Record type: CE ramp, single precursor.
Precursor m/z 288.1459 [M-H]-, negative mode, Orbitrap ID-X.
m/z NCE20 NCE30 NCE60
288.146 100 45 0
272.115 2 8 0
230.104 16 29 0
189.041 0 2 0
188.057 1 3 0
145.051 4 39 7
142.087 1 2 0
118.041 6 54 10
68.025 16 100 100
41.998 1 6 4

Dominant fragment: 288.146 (C14H18N5O2-) at low energy, 68.025 (C2H2N3-) at high energy.
{"fragments": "230.104 C11H12N5O-; 145.051 C7H5N4-; 68.025 C2H2N3-", "formula": "C14H19N5O2", "smiles": "CC(C)(NC(=O)c1ccc(-n2cncn2)nc1)C(C)(C)O"}
